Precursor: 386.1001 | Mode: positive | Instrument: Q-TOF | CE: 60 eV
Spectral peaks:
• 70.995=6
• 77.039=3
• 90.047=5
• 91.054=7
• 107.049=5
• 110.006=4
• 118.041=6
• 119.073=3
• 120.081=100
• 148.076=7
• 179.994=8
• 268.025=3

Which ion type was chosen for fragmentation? [M+H]+. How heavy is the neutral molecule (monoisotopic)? 385.0919. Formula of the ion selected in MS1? C19H20N3O2S2+. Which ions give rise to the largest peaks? 179.994 C8H6NS2+, 148.076 C9H10NO+, 120.081 C8H10N+, 110.006 C5H4NS+, 107.049 C7H7O+, 91.054 C7H7+, 90.047 C7H6+, 77.039 C6H5+. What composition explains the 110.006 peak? C5H4NS+. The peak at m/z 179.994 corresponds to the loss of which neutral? C11H14N2O2. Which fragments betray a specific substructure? 91.054 = benzyl/tropylium; 77.039 = phenyl. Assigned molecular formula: C19H19N3O2S2. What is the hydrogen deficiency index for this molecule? 12. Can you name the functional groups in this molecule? amide, benzene ring, thiophene, thiazole. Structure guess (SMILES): CNC(=O)c1ccc(CN(C)C(=O)Cc2csc(-c3ccsc3)n2)cc1.
